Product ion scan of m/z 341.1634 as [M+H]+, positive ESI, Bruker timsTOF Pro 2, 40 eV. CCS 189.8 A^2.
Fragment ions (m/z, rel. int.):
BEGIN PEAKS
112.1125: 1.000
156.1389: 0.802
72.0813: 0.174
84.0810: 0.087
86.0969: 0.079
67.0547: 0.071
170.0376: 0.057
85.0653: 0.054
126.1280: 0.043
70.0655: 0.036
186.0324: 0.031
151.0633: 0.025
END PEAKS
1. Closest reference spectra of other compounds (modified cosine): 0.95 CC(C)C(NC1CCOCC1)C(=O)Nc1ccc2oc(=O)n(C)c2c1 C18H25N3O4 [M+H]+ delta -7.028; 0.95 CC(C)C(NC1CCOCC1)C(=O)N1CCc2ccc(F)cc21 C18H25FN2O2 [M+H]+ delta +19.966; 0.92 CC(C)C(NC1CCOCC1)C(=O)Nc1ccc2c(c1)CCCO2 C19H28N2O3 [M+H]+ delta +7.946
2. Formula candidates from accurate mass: C14H28O7S (+1.6 ppm), C17H25ClN2O3 (+2.2 ppm), C15H29FO3S2 (+5.6 ppm); 49 CHNOPSFCl formulas within 10 ppm
3. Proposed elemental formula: C17H25ClN2O3
4. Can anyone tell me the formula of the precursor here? C17H26ClN2O3+
5. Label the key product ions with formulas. 156.1389 C9H18NO+; 112.1125 C7H14N+; 72.0813 C4H10N+
6. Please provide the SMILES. COc1ccc(NC(=O)C(NC2CCOCC2)C(C)C)cc1Cl
